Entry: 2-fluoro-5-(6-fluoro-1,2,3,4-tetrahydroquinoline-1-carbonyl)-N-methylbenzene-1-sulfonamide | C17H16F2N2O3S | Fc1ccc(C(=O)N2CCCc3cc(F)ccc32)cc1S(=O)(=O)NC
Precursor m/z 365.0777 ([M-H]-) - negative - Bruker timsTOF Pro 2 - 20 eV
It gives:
254.099 20 C16H13FNO-
255.098 7
281.109 11
297.104 7
301.116 3
318.061 69 C16H13FNO3S-
345.072 6 C17H14FN2O3S-
365.077 100 C17H15F2N2O3S-
